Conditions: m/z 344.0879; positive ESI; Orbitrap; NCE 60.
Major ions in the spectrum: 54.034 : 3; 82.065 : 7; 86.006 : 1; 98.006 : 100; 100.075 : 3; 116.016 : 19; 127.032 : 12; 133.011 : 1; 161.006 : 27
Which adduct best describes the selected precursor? [M+H]+. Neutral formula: C17H17N3OS2. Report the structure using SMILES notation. O=C(NCC1CCN1Cc1nccs1)c1csc2ccccc12.
